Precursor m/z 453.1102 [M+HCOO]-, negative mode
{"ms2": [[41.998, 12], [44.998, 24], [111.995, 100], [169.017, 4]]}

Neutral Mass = 408.1120
Candidate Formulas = C14H18F6N2O5 (0.0 ppm), C19H22Cl2N4O2 (0.0 ppm), C12H23F3N4O4S2 (+1.8 ppm), C13H16F4N8OS (+3.9 ppm), C10H20F4N8OS2 (-4.3 ppm); 108 CHNOPSFCl formulas within 5 ppm
Formula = C19H22Cl2N4O2
Fragments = 169.017 C7H6ClN2O-, 111.995 C5H3ClN-, 41.998 CNO-
Rdbe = 10
Smiles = CC(C)CC(CN(C)C(=O)c1ccncc1Cl)NC(=O)c1ccncc1Cl
Instrument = Orbitrap ID-X
Collision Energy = 60% (normalized)
